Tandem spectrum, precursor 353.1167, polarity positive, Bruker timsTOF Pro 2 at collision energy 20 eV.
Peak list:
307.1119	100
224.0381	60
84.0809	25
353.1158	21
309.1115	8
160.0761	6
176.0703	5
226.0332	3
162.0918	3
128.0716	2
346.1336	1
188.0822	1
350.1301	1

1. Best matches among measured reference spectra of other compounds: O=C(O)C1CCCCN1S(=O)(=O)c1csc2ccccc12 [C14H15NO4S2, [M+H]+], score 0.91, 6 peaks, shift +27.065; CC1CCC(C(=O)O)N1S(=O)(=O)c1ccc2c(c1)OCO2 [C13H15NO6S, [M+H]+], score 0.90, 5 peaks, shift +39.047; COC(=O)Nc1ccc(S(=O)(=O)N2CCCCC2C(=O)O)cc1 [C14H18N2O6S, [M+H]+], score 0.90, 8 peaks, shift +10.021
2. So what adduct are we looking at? [M+H]+
3. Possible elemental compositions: C16H20N2O5S (+0.4 ppm), C17H21O6P (+5.2 ppm), C18H18F2O5 (-8.0 ppm); 104 CHNOPSFCl formulas within 10 ppm
4. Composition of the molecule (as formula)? C16H20N2O5S
5. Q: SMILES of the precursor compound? CC1CCC(C(=O)O)N1S(=O)(=O)c1ccc(N2CCCC2=O)cc1
6. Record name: rac-(2R,5R)-5-methyl-1-[4-(2-oxopyrrolidin-1-yl)benzenesulfonyl]pyrrolidine-2-carboxylic acid
